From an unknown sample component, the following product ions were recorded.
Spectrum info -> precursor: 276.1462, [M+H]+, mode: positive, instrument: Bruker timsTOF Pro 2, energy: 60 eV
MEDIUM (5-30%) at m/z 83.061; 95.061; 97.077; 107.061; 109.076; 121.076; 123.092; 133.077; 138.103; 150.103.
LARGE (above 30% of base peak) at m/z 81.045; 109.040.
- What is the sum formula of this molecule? C13H17N5O2
- Structural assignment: Cc1nc(C(=O)NC2CCOC2c2nccn2C)c[nH]1
- Substance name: 2-methyl-N-[(2S,3S)-2-(1-methyl-1H-imidazol-2-yl)oxolan-3-yl]-1H-imidazole-4-carboxamide
